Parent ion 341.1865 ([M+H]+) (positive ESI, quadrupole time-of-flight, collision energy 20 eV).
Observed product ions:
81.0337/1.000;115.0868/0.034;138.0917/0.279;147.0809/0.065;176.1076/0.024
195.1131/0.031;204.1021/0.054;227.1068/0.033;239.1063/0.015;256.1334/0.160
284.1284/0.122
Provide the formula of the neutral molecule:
C20H24N2O3
Compound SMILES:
Cc1ccc(CCC(=O)NCC(=O)N(Cc2ccco2)C2CC2)cc1
